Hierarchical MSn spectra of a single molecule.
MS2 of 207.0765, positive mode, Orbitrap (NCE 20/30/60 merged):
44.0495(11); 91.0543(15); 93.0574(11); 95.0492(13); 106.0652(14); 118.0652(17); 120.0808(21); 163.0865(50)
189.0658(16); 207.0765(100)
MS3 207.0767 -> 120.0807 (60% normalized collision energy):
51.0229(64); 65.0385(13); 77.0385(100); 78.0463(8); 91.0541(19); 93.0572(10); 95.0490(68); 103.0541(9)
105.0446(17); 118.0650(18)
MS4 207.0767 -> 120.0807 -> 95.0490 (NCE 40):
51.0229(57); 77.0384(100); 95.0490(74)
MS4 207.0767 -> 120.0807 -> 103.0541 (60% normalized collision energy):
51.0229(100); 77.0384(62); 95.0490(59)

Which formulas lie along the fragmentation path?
C10H11N2O3+ -(C2HNO3)-> C8H10N+ -(H3N)-> C8H7+
Question: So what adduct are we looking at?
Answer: [M+H]+
Question: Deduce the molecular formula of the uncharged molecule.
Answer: C10H10N2O3
Question: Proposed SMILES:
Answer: O=C(O)c1ccc(N2CCNC2=O)cc1
